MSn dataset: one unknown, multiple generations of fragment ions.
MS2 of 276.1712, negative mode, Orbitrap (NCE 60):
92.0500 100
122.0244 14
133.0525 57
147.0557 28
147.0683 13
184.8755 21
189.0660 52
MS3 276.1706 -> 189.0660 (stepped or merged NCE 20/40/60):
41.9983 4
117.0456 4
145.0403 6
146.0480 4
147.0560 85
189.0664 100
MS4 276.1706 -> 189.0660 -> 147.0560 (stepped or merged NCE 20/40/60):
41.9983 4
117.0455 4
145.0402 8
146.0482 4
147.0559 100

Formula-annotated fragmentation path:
C15H22N3O2- -(C5H13N)-> C10H9N2O2- -(C2H2O)-> C8H7N2O-
ADDUCT: [M-H]-
FORMULA: C15H23N3O2
CLASS: Benzene and substituted derivatives / Benzoic acids and derivatives
NAME: N-Acetylprocainamide
SMILES: CCN(CC)CCNC(=O)c1ccc(NC(C)=O)cc1
